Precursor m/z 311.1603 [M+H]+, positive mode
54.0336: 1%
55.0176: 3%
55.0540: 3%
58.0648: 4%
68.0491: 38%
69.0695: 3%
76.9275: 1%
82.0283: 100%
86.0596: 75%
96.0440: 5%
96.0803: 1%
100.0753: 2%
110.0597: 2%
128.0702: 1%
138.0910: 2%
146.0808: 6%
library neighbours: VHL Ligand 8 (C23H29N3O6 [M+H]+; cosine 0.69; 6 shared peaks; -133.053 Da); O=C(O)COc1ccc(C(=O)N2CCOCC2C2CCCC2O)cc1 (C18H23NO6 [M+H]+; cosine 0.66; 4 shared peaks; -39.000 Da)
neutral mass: 310.1529
formula: C15H22N2O5
groups: ester; amide; alcohol; methoxy; pyrrolidine
smiles: COC(=O)C1CC(O)CN1C(=O)C(c1cc(C)no1)C(C)C
instrument: Orbitrap ID-X
collision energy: NCE 60
